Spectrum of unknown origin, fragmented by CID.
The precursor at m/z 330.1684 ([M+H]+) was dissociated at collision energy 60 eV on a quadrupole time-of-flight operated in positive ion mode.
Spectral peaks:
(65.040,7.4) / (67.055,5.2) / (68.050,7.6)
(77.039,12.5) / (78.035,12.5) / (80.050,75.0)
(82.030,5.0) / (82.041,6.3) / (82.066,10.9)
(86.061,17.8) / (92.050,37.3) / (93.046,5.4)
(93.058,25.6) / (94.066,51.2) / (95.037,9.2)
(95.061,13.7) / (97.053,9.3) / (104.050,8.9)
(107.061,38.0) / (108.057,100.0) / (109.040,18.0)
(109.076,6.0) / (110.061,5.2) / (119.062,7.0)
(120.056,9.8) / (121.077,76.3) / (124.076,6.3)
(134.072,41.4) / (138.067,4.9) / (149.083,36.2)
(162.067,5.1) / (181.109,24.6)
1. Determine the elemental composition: C15H19N7O2
2. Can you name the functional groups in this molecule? methoxy, tertiary amine, pyrrolidine, pyrazole
3. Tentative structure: COC1CN(Cc2cc(-c3cnn(C)c3)no2)CC1c1c[nH]nn1
